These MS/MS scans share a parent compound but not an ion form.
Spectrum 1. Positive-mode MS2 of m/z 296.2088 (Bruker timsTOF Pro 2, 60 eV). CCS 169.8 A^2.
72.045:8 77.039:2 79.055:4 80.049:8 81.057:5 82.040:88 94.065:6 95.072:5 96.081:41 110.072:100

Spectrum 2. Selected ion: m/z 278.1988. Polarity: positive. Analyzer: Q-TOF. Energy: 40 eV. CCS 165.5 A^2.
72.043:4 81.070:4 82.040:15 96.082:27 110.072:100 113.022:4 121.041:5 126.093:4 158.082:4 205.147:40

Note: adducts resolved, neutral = 295.2015 from 296.2088 as [M+H]+, 295.2021 from 278.1988 as [M+H-H2O]+.
From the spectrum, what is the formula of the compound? C14H25N5O2
Assigned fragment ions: from the [M+H-H2O]+ precursor, 205.147 C11H17N4+, 110.072 C5H8N3+, 96.082 C6H10N+, 82.040 C3H4N3+, 81.070 C6H9+
Canonical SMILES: CCn1ncc(CN2CCCC(O)(CC(=O)N(C)C)C2)n1
Compound: 2-{1-[(2-ethyl-2H-1,2,3-triazol-4-yl)methyl]-3-hydroxypiperidin-3-yl}-N,N-dimethylacetamide
